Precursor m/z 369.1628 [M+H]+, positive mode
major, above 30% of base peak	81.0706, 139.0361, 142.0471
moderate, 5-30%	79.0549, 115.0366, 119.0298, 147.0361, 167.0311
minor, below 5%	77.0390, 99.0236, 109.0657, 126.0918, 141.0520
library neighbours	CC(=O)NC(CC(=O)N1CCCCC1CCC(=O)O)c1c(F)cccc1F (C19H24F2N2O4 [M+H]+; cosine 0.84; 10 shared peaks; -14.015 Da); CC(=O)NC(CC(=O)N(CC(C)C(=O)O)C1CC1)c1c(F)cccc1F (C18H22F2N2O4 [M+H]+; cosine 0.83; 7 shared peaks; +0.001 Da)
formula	C18H22F2N2O4
fragments	167.0311 C9H5F2O+; 142.0471 C7H6F2N+; 139.0361 C8H5F2+; 115.0366 C6H5F2+; 81.0706 C6H9+
groups	carboxylic acid, amide, benzene ring, aryl fluoride
name	4-[3-(2,4-difluorophenyl)-3-acetamidopropanamido]cyclohexane-1-carboxylic acid
smiles	CC(=O)NC(CC(=O)NC1CCC(C(=O)O)CC1)c1ccc(F)cc1F
instrument	Bruker timsTOF Pro 2
collision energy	60 eV
ccs	188.1
